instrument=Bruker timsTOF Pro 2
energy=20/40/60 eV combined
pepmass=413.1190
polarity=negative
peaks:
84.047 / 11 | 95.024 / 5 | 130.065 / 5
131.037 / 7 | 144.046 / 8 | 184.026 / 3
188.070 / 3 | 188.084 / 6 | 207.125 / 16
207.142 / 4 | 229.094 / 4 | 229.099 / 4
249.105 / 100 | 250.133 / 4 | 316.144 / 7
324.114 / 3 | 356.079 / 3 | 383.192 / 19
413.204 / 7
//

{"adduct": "[M+HCOO]-", "formula": "C17H21FN2O4S", "smiles": "O=C1CCCN1CC(=O)N(Cc1ccccc1F)C1CCS(=O)(=O)C1"}
